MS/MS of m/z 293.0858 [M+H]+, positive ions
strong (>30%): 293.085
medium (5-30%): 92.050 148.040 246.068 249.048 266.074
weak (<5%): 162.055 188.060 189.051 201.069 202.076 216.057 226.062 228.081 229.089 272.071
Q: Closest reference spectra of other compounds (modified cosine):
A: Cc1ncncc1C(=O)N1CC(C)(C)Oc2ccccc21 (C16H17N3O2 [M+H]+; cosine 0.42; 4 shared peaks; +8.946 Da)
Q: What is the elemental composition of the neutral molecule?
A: C13H10F2N4O2
Q: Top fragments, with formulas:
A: 229.089 C12H10FN4+; 148.040 C8H6NO2+
Q: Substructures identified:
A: aniline nitrogen; benzene ring; pyrimidine
Q: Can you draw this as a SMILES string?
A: Cn1c(=O)oc2cc(Nc3cc(C(F)F)ncn3)ccc21
Q: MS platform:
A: Bruker timsTOF Pro 2
Q: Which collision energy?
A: stepped 20/40/60 eV
